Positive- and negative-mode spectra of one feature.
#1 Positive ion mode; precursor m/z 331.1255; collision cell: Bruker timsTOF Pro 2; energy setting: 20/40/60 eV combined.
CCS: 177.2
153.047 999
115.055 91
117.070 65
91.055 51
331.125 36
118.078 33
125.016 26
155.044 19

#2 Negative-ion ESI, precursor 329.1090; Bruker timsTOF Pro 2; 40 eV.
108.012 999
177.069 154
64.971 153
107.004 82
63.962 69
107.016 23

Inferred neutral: 330.1182 from 331.1255 as [M+H]+, 330.1163 from 329.1090 as [M-H]-
What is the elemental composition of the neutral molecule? C15H23ClN2O2S. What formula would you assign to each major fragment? from the [M+H]+ precursor, 153.047 C9H10Cl+; 118.078 C9H10+; 117.070 C9H9+; 115.055 C9H7+; 91.055 C7H7+. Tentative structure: C1CC(S(=O)(=O)NCC)CN1Cc1c(C)cc(Cl)cc1C.
